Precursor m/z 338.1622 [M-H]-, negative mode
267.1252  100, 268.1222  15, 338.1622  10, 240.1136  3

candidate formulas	C18H21N5O2 (-0.1 ppm), C18H29NOS2 (+1.2 ppm), C15H27F2NO3S (+4.4 ppm), C10H22FN7O5 (+8.3 ppm), C13H27FN3O4P (-8.4 ppm); 29 CHNOPSFCl formulas within 10 ppm
formula	C18H21N5O2
groups	amide; nitrile; pyrrolidine
smiles	CCc1nnc(C23CCCC2CN(C(=O)c2cc(C#N)[nH]c2C)C3)o1
instrument	Bruker timsTOF Pro 2
collision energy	40 eV
ccs	185.2
